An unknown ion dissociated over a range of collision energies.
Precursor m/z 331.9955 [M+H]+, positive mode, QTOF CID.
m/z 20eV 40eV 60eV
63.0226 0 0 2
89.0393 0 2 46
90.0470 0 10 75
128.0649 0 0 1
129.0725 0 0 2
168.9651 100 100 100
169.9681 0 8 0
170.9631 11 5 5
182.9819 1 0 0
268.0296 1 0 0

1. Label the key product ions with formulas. 168.9651 C7H6Br+; 90.0470 C7H6+; 89.0393 C7H5+
2. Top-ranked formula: C12H14BrNO3S
3. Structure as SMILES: C=CCNC(=O)CS(=O)(=O)Cc1ccc(Br)cc1
